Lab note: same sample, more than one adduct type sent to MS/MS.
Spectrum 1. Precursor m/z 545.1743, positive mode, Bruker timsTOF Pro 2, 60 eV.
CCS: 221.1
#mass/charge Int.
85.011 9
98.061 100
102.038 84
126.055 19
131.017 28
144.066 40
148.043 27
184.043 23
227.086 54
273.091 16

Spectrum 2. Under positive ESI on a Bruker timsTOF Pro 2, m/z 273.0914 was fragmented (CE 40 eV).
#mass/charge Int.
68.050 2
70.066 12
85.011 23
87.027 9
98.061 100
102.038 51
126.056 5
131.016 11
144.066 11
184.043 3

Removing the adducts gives 272.0835 from 545.1743 as [2M+H]+; 272.0841 from 273.0914 as [M+H]+.
formula	C11H16N2O4S
fragments	from the [M+H]+ precursor, 144.066 C6H10NO3+; 102.038 C4H8NS+; 98.061 C5H8NO+; 85.011 C4H5S+; 70.066 C4H8N+
smiles	C1CSCC1(NC(=O)C1CC(=O)N(C)C1)C(=O)O
name	3-(1-methyl-5-oxopyrrolidine-3-amido)thiolane-3-carboxylic acid
